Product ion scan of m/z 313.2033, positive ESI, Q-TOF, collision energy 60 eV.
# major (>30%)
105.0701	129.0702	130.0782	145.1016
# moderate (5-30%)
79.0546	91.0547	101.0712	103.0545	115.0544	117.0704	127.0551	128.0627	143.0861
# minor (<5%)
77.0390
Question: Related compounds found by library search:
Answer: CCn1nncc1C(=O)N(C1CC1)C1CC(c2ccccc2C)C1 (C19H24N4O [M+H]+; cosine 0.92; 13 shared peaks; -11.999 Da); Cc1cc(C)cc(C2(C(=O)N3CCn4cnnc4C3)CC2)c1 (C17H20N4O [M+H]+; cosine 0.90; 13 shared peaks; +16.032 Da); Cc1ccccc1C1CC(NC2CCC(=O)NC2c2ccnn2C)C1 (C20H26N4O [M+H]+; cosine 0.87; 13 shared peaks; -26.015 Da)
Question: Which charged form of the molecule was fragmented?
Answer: [M+H]+
Question: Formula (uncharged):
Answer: C18H24N4O
Question: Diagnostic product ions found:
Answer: 91.0547 = benzyl/tropylium
Question: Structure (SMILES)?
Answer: c12cc(C)ccc1CC(C)C2NC(=O)NCCCn1ccnc1
